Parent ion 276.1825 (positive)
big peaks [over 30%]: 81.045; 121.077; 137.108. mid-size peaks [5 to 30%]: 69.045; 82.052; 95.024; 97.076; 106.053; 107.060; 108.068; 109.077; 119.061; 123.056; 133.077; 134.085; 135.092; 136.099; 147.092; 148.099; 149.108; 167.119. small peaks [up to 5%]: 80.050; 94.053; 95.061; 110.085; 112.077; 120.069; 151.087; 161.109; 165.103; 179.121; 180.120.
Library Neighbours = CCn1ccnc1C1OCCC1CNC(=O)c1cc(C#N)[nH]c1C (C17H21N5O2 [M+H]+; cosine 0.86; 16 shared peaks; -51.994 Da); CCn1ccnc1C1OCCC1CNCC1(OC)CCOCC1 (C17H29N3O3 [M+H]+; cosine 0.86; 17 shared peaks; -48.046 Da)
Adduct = [M+H]+
Formula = C14H21N5O
Name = {[(2R,3S)-2-(1-ethyl-1H-imidazol-2-yl)oxolan-3-yl]methyl}[(1H-imidazol-2-yl)methyl]amine
Smiles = CCn1ccnc1C1OCCC1CNCc1ncc[nH]1
Instrument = Bruker timsTOF Pro 2
Collision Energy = 60 eV
Ccs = 160.8
